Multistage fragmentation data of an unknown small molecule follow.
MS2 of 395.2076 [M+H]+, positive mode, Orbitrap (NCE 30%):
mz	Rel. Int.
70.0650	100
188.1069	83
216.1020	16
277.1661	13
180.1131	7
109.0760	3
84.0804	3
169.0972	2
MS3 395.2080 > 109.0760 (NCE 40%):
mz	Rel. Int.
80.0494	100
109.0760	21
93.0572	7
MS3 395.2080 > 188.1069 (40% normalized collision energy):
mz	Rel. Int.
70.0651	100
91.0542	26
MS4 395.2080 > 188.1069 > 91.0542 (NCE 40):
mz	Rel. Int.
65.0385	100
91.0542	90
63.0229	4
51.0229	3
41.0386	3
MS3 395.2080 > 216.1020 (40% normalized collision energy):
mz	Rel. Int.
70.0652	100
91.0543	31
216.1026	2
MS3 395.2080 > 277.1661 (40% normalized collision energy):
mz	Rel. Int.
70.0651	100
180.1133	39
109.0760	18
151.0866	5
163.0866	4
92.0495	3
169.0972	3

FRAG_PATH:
C22H27N4O3+ -(C16H18N2O3)-> C6H9N2+
C22H27N4O3+ -(C10H13N3O2)-> C12H14NO+ -(C5H7NO)-> C7H7+
C22H27N4O3+ -(C9H13N3O)-> C13H14NO2+
C22H27N4O3+ -(C8H6O)-> C14H21N4O2+
{"formula": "C22H26N4O3", "smiles": "O=C(CCNC(=O)C1CCCN1C(=O)Cc1ccccc1)NCc1cccnc1"}
